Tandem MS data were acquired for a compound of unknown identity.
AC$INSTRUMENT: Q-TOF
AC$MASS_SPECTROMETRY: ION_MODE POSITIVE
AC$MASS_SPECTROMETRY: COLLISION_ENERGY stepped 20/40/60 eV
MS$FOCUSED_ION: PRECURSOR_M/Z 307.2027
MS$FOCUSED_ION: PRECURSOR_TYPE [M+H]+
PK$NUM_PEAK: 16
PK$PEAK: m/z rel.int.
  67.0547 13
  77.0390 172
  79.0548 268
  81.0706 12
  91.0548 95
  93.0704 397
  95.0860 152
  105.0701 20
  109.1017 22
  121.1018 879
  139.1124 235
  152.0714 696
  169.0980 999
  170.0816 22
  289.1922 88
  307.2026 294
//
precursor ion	C17H27N2O3+
fragments	169.0980 C8H13N2O2+, 152.0714 C8H10NO2+, 139.1124 C9H15O+, 121.1018 C9H13+, 95.0860 C7H11+, 93.0704 C7H9+, 79.0548 C6H7+, 77.0390 C6H5+
formula	C17H26N2O3
rdbe	6
groups	amide
smiles	CC(C)(C)c1cc(C(=O)NC2CCOC23CCCCC3)no1
